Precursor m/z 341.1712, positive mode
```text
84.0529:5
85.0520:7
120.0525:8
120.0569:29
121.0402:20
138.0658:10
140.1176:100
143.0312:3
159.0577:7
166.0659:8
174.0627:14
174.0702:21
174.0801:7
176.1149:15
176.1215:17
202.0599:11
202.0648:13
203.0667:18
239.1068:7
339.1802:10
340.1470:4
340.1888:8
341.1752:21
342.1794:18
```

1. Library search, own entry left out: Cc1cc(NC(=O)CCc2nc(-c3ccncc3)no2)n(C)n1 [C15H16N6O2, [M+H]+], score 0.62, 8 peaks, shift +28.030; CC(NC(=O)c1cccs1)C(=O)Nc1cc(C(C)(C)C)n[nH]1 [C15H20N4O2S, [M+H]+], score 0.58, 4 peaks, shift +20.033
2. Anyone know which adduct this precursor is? [M+H]+
3. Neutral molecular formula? C17H20N6O2
4. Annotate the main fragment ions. 176.1215 C10H14N3+, 159.0577 C9H7N2O+, 140.1176 C7H14N3+, 138.0658 C6H8N3O+, 121.0402 C6H5N2O+, 120.0569 C6H6N3+
5. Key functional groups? amide; pyridine; pyrazole
6. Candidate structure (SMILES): c1c(C(C)(C)C)n[nH]c1NC(=O)CCc1nc(-c2cccnc2)no1
7. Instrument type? Bruker timsTOF Pro 2
8. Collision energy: stepped 20/40/60 eV
9. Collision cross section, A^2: 183.5
